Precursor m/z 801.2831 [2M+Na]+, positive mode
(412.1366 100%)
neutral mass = 389.1463
formula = C19H18F3N5O
precursor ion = C38H36F6N10NaO2+
instrument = Bruker timsTOF Pro 2
collision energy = 40 eV
ccs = 287.5
